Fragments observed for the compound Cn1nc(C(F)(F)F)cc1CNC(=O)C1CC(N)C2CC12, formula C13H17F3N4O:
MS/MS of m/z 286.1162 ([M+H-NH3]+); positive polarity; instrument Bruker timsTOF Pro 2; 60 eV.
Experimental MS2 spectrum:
strong (>30%): 77.039 [C6H5+] 131.042 [C5H5F2N2+] 163.048 [C6H6F3N2+]
medium (5-30%): 68.995 [CF3+] 79.054 [C6H7+] 89.019 93.045 [C5H5N2+] 110.022 116.030 [C5H4F2N+] 134.022 [C5H3F3N+] 143.042 186.047 [C7H6F2N3O+]
